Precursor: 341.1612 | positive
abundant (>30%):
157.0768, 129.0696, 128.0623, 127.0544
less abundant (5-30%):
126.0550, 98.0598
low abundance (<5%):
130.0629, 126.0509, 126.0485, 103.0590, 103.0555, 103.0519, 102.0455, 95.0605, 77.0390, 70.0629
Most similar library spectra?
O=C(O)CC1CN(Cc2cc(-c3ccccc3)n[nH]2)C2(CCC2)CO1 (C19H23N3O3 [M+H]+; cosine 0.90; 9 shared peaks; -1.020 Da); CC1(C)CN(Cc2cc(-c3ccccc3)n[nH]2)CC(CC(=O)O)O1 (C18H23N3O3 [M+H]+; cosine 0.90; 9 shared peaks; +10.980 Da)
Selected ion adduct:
[M+H]+
Which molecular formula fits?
C18H20N4O3
What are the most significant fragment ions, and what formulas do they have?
157.0768 C10H9N2+, 126.0550 C6H8NO2+, 98.0598 C5H8NO+
Are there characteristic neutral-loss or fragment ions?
77.0390 = phenyl
SMILES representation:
CC(C(=O)N(C)Cc1cc(-c2ccccc2)[nH]n1)N1C(=O)CCC1=O
Which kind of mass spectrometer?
Bruker timsTOF Pro 2
Energy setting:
60 eV
CCS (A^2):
182.5
